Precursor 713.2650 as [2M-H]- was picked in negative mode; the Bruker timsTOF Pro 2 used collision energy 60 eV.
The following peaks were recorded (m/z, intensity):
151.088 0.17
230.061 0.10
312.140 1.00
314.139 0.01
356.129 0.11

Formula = C15H23N3O5S
Fragments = 230.061 C8H12N3O3S-, 151.088 C8H11N2O-
Groups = carboxylic acid; sulfonamide; pyrrolidine; pyrazole
Smiles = CCC1C(C(=O)O)CCN1S(=O)(=O)c1cnn(C2CCOCC2)c1
